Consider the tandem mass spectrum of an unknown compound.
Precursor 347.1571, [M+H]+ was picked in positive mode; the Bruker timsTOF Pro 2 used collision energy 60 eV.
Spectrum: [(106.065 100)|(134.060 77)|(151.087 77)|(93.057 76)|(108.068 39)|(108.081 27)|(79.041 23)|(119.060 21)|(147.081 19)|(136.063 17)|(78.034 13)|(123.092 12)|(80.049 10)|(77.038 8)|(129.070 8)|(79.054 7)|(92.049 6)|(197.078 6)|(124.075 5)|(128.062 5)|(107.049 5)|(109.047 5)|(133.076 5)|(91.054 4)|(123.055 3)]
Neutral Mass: 346.1493
Precursor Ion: C19H21F2N2O2+
Fragments: 151.087 C8H11N2O+; 134.060 C8H8NO+; 119.060 C7H7N2+; 108.081 C7H10N+; 108.068 C6H8N2+; 106.065 C7H8N+; 93.057 C6H7N+; 79.041 C5H5N+
Formula: C19H20F2N2O2
Rdbe: 10
Groups: amide; benzene ring; pyridine
Smiles: CCc1cnccc1C(=O)NC1CCCc2cc(OC(F)F)ccc21
